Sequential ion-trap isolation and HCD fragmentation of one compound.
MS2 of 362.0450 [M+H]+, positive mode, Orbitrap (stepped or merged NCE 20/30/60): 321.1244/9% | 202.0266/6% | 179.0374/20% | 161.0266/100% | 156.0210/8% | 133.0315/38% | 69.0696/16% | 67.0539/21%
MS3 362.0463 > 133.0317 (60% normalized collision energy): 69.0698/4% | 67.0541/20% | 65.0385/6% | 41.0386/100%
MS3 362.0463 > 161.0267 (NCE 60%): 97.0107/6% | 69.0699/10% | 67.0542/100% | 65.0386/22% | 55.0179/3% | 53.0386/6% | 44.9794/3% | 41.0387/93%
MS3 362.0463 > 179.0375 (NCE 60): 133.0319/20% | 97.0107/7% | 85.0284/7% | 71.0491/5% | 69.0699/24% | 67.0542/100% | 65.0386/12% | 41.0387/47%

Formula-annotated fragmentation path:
C14H17ClNO6S+ -(C9H8ClNO4)-> C5H9O2S+
C14H17ClNO6S+ -(C8H8ClNO3)-> C6H9O3S+
- Give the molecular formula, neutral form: C14H16ClNO6S
- Tentative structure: C(C(=O)Nc1ccc(OCC(=O)O)c(Cl)c1)C1CCS(=O)(=O)C1
- Name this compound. 2-{2-chloro-4-[2-(1,1-dioxo-1lambda6-thiolan-3-yl)acetamido]phenoxy}acetic acid
